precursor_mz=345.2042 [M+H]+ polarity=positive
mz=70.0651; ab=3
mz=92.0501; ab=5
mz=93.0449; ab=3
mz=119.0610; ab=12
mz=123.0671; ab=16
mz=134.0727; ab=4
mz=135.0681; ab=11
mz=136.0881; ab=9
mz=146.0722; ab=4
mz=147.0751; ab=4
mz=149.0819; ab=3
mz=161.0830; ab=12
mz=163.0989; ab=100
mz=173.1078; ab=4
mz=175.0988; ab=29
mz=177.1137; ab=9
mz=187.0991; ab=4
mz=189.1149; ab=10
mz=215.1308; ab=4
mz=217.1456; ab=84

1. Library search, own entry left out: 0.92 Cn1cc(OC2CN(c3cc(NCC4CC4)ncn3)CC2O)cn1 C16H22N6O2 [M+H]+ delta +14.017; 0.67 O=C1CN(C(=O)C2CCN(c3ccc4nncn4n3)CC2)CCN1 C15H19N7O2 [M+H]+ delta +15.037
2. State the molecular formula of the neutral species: C17H24N6O2
3. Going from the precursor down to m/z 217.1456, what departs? C5H8N2O2
4. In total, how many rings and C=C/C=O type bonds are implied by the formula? 9
5. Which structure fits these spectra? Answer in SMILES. C1(Oc2cnn(CC)c2)CN(c2cc(NCC3CC3)ncn2)CC1O
6. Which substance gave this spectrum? (3R,4R)-1-{6-[(cyclopropylmethyl)amino]pyrimidin-4-yl}-4-[(1-ethyl-1H-pyrazol-4-yl)oxy]pyrrolidin-3-ol
7. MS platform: Bruker timsTOF Pro 2
8. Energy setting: 60 eV
9. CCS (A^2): 194.5
